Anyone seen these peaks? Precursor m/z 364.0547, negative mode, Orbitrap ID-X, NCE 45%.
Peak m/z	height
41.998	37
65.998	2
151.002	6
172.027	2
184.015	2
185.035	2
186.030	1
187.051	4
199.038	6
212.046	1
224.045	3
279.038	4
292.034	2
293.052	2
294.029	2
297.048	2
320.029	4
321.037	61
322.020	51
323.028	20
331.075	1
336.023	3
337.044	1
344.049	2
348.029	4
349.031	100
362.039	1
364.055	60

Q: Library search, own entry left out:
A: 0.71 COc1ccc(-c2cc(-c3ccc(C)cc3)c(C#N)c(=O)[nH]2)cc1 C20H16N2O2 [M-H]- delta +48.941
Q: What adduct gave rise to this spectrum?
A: [M-H]-
Q: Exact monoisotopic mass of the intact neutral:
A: 365.0634
Q: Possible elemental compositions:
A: C12H22Cl2FNO4S (-3.0 ppm), C23H12NO2P (+3.9 ppm), C19H12FN3O2S (-4.0 ppm); 71 CHNOPSFCl formulas within 5 ppm
Q: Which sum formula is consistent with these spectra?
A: C19H12FN3O2S
Q: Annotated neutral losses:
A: CH3 (a methyl radical) to 349.031, C2H3N (acetonitrile) to 323.028
Q: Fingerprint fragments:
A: 41.998 = cyanate
Q: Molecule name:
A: Afizagabar
Q: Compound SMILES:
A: CC1=NN=C(c2cc3c(F)cccc3s2)c2cc3oc(=O)[nH]c3cc2C1
